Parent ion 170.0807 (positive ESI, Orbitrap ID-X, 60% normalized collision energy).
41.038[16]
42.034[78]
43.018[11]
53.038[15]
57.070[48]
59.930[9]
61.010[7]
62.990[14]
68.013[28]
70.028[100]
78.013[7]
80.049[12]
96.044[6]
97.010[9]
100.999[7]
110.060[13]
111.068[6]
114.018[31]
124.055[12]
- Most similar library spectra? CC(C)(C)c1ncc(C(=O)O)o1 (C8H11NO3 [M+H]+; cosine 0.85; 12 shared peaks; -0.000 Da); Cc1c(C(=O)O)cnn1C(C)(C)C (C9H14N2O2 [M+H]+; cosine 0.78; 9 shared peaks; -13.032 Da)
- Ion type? [M+H]+
- Exact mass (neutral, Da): 169.0739
- Empirical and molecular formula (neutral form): C8H11NO3
- Top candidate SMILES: CC(C)(C)c1ocnc1C(=O)O
- Compound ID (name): 5-tert-butyl-1,3-oxazole-4-carboxylic acid
